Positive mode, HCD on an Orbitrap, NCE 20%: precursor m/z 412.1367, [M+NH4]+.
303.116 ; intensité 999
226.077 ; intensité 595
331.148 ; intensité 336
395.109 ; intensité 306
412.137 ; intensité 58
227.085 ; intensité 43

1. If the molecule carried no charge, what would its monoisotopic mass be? 394.1021
2. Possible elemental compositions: C18H22N2O4S2 (+2.0 ppm), C20H24Cl2N2S (-2.2 ppm), C12H23N6O3PS2 (+4.6 ppm); 90 CHNOPSFCl formulas within 5 ppm
3. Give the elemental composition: C18H22N2O4S2
4. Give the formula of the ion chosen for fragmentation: C18H26N3O4S2+
5. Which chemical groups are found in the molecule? aniline nitrogen, sulfonamide, benzene ring
6. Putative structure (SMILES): Cc1ccc(N2CCCS2(=O)=O)cc1NS(=O)(=O)CCc1ccccc1
